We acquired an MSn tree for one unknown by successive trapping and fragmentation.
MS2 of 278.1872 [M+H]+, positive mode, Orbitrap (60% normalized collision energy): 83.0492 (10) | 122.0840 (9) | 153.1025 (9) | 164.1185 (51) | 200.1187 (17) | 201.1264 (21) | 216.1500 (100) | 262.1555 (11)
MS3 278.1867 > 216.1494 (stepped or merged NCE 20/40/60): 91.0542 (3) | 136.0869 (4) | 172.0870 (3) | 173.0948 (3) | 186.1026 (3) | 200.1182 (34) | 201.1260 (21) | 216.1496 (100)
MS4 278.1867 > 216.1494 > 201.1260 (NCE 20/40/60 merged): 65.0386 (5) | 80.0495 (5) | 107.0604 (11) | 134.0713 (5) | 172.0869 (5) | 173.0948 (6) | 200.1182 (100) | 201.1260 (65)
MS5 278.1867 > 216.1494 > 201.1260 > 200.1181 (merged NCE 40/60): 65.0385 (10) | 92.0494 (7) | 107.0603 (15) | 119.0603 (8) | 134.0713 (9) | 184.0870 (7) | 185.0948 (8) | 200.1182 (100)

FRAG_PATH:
C15H24N3O2+ -(C2H6O2)-> C13H18N3+ -(CH3)-> C12H15N3+ -(H)-> C12H14N3+
1. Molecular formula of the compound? C15H23N3O2
2. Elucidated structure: Cc1cc(C(C)C)nc(N2CCC(CC(=O)O)CC2)n1
